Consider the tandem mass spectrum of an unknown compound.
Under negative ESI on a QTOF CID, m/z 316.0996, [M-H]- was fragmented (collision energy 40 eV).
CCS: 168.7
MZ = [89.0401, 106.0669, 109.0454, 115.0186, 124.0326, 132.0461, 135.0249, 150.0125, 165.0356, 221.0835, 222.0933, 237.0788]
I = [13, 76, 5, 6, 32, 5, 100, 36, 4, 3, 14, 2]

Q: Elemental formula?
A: C17H16FNO4
Q: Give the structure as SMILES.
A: N(C(=O)Cc1ccc(OC)c(F)c1)c1ccc(C(=O)O)c(C)c1
